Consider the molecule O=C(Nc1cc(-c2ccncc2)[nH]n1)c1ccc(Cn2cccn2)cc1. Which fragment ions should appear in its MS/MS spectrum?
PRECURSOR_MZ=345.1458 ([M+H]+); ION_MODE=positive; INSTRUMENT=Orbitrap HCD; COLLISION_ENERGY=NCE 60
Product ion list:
intense, 30-100%: 79.041 [C5H5N+]	90.046 [C7H6+]	116.049 [C8H6N+]	118.041	249.113 [C15H13N4+]
moderate, 5-30%: 89.038 [C7H5+]	105.044	157.075 [C10H9N2+]
